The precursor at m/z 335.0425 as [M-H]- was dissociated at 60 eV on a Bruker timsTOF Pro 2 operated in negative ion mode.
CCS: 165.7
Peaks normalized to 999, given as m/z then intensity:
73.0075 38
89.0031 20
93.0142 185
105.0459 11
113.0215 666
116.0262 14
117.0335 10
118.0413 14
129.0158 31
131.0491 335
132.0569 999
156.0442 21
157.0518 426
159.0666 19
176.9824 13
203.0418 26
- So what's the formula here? C14H10F2N4O2S
- Functional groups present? aniline nitrogen; sulfonamide; benzene ring; pyridine; pyrazole; aryl fluoride
- Which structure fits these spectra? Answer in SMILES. c1(-n2cccn2)ccncc1NS(=O)(=O)c1ccc(F)c(F)c1
